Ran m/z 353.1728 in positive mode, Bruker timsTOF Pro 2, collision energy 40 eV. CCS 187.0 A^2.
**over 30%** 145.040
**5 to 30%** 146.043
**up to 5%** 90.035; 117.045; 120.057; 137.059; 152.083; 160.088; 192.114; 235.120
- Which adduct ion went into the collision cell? [M+H]+
- Mass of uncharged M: 352.1648
- Formula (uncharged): C18H20N6O2
- Assign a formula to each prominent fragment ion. 192.114 C10H14N3O+, 160.088 C9H10N3+, 145.040 C8H5N2O+
- Key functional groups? amide, methoxy, pyridine, pyrrolidine, pyrazole, pyrimidine
- Elucidated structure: COC1CC(CNC(=O)c2cnn3ccccc23)N(c2ccncn2)C1
